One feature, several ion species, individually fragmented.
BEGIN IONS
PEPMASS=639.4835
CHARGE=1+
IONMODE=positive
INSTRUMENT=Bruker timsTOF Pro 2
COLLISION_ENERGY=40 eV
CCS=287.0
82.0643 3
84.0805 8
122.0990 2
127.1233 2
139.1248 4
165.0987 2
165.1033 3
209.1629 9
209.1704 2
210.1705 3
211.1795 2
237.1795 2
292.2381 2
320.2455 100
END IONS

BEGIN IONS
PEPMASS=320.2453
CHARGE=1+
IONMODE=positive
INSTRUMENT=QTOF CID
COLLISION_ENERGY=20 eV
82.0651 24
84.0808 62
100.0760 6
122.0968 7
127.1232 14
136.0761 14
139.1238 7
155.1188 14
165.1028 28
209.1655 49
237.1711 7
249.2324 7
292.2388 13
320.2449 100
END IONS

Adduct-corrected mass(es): 319.2381 from 639.4835 as [2M+H]+, 319.2380 from 320.2453 as [M+H]+.
1. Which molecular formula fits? C17H29N5O
2. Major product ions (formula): from the [2M+H]+ precursor, 320.2455 C17H30N5O+; 210.1705 C10H20N5+; 84.0805 C5H10N+; 82.0643 C5H8N+
3. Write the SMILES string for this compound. Cc1c(C(=O)NCC2CCCC(C)C2)nnn1C1CCNCC1
4. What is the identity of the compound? 5-methyl-N-[(3-methylcyclohexyl)methyl]-1-(piperidin-4-yl)-1H-1,2,3-triazole-4-carboxamide
